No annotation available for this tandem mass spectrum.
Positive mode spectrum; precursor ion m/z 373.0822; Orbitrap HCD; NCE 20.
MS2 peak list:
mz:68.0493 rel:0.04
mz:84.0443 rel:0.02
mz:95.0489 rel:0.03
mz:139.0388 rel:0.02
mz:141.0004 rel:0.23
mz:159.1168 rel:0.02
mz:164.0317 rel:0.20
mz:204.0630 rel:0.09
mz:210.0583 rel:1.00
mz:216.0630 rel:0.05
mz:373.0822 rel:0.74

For [M+H]+ the neutral molecule weighs 373.0822 - 1.0073 = 372.0749.
Elemental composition C16H15F3N2O3S (-1.7 ppm, RDBE 9), picked from 84 formulas within 5 ppm.
The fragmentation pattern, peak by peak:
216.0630 C10H9F3NO+, loss of C6H7NO2S
210.0583 C10H12NO2S+, loss of C6H4F3NO
204.0630 C9H9F3NO+, loss of C7H7NO2S
164.0317 C6H5F3NO+, loss of C10H11NO2S
141.0004 C6H5O2S+, loss of C10H11F3N2O
We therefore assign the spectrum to O=S(=O)(c1ccccc1)N1CCC(Oc2cc(C(F)(F)F)ccn2)C1, a compound of formula C16H15F3N2O3S.
